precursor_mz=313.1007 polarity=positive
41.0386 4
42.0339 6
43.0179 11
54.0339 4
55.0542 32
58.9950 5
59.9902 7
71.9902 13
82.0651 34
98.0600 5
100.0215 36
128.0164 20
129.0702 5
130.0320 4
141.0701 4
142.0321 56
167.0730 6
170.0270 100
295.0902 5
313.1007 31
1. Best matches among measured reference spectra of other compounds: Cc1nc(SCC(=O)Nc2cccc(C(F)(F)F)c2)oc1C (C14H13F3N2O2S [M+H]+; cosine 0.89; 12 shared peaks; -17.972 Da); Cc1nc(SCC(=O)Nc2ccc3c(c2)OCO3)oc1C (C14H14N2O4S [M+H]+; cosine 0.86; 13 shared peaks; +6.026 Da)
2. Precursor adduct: [M+H]+
3. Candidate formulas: C17H16N2O2S (+0.6 ppm), C14H20ClF3S (+2.5 ppm), C9H20N4O4S2 (+2.6 ppm), C12H16F4N2OS (+4.7 ppm); 28 CHNOPSFCl formulas within 5 ppm
4. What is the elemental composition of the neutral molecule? C17H16N2O2S
5. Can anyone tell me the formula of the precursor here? C17H17N2O2S+
6. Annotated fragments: 170.0270 C7H8NO2S+, 142.0321 C6H8NOS+, 128.0164 C5H6NOS+, 100.0215 C4H6NS+, 71.9902 C2H2NS+
7. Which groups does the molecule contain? amide, thioether, benzene ring
8. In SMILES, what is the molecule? Cc1nc(SCC(=O)Nc2cccc3ccccc23)oc1C
9. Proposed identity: 2-[(4,5-dimethyl-1,3-oxazol-2-yl)sulfanyl]-N-(1-naphthyl)acetamide
10. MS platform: Orbitrap ID-X, MSn scans merged into one pseudo-MS2
11. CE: NCE 20/30/40/60 merged
